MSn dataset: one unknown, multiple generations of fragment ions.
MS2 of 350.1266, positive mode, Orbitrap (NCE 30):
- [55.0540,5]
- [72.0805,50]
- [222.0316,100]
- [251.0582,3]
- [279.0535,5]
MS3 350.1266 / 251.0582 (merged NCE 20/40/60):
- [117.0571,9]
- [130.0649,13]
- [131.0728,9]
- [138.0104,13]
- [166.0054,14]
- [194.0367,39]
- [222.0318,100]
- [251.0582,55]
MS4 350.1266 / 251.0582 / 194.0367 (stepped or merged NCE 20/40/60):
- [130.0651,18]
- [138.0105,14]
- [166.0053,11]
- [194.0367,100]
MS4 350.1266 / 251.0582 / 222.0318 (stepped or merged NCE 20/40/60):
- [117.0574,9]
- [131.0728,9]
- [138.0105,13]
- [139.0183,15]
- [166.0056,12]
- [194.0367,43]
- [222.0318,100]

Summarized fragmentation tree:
C17H21ClN3O3+, minus C5H9NO gives C12H12ClN2O2+, minus C2H3NO gives C10H9ClNO+
C17H21ClN3O3+, minus C5H9NO gives C12H12ClN2O2+, minus CH3N gives C11H9ClNO2+
Adduct: [M+H]+
Formula: C17H20ClN3O3
Name: 4-[2-chloro-5-(2-oxopyrrolidin-1-yl)benzoyl]-5,5-dimethylpiperazin-2-one
Smiles: CC1(C)CNC(=O)CN1C(=O)c1cc(N2CCCC2=O)ccc1Cl
